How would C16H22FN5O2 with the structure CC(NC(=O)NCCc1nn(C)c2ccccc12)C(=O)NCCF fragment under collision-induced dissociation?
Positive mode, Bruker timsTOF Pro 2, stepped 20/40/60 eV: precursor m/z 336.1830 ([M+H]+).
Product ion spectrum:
mz,intensity
92.0500,3
106.0659,3
115.0545,2
117.0579,5
118.0597,3
119.0609,9
130.0656,2
131.0636,4
132.0748,2
135.0932,25
144.0686,9
159.0920,92
176.1186,6
202.0980,100
245.1405,5
273.1351,9
